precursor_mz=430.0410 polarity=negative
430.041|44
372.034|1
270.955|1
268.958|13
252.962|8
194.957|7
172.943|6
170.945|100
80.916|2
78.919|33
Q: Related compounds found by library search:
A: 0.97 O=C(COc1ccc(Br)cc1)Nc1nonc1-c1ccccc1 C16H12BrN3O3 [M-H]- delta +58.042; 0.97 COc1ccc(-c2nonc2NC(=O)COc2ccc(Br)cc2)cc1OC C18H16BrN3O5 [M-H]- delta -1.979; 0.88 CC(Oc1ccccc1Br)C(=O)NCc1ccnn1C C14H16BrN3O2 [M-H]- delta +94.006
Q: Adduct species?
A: [M-H]-
Q: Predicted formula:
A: C19H18BrN3O4
Q: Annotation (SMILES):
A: CC(C)Oc1ccc(-c2nonc2NC(=O)COc2ccc(Br)cc2)cc1
Q: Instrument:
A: Bruker timsTOF Pro 2
Q: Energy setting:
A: stepped 20/40/60 eV
Q: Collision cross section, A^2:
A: 192.0
